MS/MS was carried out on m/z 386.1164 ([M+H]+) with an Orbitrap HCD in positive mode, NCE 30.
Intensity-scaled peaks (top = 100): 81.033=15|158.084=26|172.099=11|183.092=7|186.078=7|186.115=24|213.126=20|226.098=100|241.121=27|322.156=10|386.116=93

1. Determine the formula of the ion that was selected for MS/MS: C19H20N3O4S+
2. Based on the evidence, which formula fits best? C19H19N3O4S
3. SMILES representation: Cn1nc(-c2ccccc2)cc1C(=O)N1CC(S(=O)(=O)Cc2ccco2)C1
